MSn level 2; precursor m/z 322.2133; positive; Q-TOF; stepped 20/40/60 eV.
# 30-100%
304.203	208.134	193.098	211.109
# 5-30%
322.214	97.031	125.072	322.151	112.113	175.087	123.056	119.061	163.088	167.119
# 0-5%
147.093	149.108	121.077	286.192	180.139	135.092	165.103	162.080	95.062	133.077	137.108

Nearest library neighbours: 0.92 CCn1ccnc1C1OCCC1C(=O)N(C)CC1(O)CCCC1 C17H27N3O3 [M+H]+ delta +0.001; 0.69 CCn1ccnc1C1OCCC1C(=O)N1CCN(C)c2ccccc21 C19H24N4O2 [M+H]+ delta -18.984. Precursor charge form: [M+H]+. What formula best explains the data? C17H27N3O3. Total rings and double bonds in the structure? 6. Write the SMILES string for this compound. CCn1ccnc1C1OCCC1C(=O)N(CC(C)(C)O)C1CC1. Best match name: (2R,3R)-N-cyclopropyl-2-(1-ethyl-1H-imidazol-2-yl)-N-(2-hydroxy-2-methylpropyl)oxolane-3-carboxamide.
